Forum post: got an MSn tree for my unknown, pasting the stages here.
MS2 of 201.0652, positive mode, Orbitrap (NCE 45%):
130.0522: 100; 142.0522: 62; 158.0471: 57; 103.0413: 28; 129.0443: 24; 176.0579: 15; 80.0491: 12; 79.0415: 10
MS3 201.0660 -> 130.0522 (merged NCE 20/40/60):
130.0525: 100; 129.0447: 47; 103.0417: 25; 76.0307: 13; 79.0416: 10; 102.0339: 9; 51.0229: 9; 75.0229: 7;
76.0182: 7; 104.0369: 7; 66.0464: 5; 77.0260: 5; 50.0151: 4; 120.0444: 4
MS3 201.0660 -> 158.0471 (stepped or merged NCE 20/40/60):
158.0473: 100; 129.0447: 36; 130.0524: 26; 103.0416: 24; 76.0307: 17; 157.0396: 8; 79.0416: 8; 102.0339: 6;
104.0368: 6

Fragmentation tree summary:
C11H9N2O2+ -(C3H3O2)-> C8H6N2+
C11H9N2O2+ -(C2H3O)-> C9H6N2O+
adduct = [M+H-H2O]+
formula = C11H10N2O3
smiles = COc1cccc(-n2ccc(C(=O)O)n2)c1
